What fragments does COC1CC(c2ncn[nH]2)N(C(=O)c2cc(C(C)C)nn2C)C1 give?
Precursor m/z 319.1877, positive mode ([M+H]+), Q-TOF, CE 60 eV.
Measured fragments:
STRONG (>30%): m/z 151.088 [C8H11N2O+],108.069 [C6H8N2+]
MEDIUM (5-30%): m/z 136.064,81.045 [C4H5N2+],96.056 [C4H6N3+],107.061 [C6H7N2+]
WEAK (<5%): m/z 80.050 [C5H6N+],93.045 [C5H5N2+],81.058 [C5H7N+],82.029 [C4H4NO+]
